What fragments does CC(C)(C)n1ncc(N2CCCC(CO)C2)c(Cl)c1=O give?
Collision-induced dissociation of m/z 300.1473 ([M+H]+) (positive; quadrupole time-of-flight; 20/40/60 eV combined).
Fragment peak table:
	124.051 -- 2
	131.001 -- 2 = C4H4ClN2O+
	138.066 -- 3
	146.011 -- 4
	150.067 -- 7 = C7H8N3O+
	152.082 -- 2
	158.012 -- 7 = C5H5ClN3O+
	172.027 -- 3 = C6H7ClN3O+
	178.098 -- 5 = C9H12N3O+
	190.098 -- 8 = C10H12N3O+
	208.109 -- 10 = C10H14N3O2+
	244.086 -- 100 = C10H15ClN3O2+
	300.148 -- 2 = C14H23ClN3O2+
